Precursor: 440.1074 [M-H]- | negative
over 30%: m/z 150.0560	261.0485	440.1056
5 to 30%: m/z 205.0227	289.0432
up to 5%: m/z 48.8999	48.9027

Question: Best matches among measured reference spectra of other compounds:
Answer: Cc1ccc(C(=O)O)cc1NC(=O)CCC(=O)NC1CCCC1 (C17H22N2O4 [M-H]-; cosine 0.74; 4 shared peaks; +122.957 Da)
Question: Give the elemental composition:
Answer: C19H18F3N3O6
Question: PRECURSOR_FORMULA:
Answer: C19H17F3N3O6-
Question: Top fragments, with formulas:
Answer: 205.0227 C7H4F3N2O2-; 150.0560 C8H8NO2-
Question: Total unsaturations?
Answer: 11
Question: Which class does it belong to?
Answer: Benzene and substituted derivatives / Anilides
Question: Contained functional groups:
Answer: amide, alcohol, nitro, benzene ring, trifluoromethyl
Question: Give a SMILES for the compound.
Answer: CC(=O)Nc1ccc(OCC(C)(O)C(=O)Nc2ccc([N+](=O)[O-])c(C(F)(F)F)c2)cc1
Question: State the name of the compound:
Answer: Andarine
Question: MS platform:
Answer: Orbitrap ID-X
Question: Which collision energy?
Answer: NCE 20
